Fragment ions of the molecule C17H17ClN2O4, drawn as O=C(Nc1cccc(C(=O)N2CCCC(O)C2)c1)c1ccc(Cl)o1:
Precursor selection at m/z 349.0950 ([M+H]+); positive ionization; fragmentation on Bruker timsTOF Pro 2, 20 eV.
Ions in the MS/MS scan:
mz | 84.081 | 248.011 | 331.085 | 349.095
int | 131 | 999 | 218 | 586
label | C5H10N+ | C12H7ClNO3+ | C17H16ClN2O3+ | C17H18ClN2O4+
CCS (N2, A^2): 182.9
